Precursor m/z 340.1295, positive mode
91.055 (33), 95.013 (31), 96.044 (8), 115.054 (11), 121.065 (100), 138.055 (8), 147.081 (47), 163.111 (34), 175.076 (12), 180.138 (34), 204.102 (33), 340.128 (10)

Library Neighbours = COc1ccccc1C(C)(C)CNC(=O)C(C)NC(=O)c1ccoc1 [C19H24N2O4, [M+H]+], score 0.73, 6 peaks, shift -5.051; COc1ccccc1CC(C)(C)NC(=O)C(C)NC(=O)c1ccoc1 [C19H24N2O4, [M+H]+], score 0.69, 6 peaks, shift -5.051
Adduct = [M+H]+
Formula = C18H17N3O4
Precursor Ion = C18H18N3O4+
Fragments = 204.102 C12H14NO2+; 175.076 C11H11O2+; 147.081 C10H11O+; 121.065 C8H9O+; 115.054 C9H7+; 96.044 C5H6NO+; 91.055 C7H7+
Smiles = COc1ccc(C2CC2C(=O)NCc2noc(-c3ccco3)n2)cc1
Instrument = Bruker timsTOF Pro 2
Collision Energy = stepped 20/40/60 eV
Ccs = 178.7
